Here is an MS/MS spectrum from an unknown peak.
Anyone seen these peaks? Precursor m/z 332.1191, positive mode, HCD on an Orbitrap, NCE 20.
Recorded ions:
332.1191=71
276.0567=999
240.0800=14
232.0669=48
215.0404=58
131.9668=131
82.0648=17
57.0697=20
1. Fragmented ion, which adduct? [M+H]+
2. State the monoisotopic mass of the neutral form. 331.1121
3. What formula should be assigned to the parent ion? C14H23ClN3O2S+
4. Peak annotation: 276.0567 C10H15ClN3O2S+; 215.0404 C9H12ClN2S+; 131.9668 C4H3ClNS+
5. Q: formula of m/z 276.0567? C10H15ClN3O2S+
6. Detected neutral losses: C4H8 (butene) to 276.0567
7. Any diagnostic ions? 57.0697 = butyl cation
8. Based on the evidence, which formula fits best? C14H22ClN3O2S
9. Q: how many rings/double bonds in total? 5
10. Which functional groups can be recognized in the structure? tertiary amine, carbamate, piperidine, thiazole, aryl chloride
11. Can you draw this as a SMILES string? CC(C)(C)OC(=O)NC1CCN(Cc2cnc(Cl)s2)CC1
